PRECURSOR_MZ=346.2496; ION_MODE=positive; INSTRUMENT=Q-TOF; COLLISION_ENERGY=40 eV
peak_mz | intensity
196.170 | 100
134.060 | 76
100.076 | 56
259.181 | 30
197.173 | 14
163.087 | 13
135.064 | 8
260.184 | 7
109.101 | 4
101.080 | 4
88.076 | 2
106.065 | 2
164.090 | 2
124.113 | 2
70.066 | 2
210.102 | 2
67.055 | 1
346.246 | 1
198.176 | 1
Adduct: [M+H]+
Precursor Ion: C20H32N3O2+
Formula: C20H31N3O2
Rdbe: 7
Smiles: C1COCCN1CC1(CNCc2cccc(C(N)=O)c2)CCCCC1
